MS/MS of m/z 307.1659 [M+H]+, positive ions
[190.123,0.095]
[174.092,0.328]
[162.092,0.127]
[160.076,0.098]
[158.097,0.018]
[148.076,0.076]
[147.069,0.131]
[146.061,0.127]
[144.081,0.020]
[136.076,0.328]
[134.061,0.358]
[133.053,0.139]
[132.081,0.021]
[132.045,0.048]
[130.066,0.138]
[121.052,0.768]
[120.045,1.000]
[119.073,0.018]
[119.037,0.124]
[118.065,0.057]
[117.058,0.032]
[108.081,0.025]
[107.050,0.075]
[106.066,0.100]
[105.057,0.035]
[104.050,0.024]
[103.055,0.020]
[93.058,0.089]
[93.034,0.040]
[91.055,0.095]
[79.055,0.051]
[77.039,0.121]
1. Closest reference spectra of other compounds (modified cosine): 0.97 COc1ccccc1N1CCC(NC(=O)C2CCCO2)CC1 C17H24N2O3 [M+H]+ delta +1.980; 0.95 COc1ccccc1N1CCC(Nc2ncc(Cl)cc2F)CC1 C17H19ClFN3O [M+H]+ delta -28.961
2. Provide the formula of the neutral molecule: C16H22N2O4
3. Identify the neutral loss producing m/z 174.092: C5H11NO3
4. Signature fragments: 77.039 = phenyl
5. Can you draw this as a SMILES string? COc1ccccc1N1CCC(NC(=O)C(C)C(=O)O)CC1
6. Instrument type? Bruker timsTOF Pro 2
7. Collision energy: 60 eV
8. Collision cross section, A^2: 171.7
